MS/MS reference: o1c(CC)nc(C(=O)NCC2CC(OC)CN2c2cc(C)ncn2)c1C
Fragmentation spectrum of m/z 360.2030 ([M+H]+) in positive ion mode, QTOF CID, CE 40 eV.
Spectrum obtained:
93.045:3[C5H5N2+] 96.045:2[C5H6NO+] 107.061:3[C6H7N2+] 109.064:3 110.066:4 122.072:5[C6H8N3+] 134.072:33[C7H8N3+] 138.056:67[C7H8NO2+] 146.073:4[C8H8N3+] 147.092:3[C9H11N2+] 148.089:3[C8H10N3+] 165.090:3 166.098:15[C8H12N3O+] 174.104:100[C10H12N3+] 206.130:56[C11H16N3O+] 219.113:4[C12H15N2O2+]
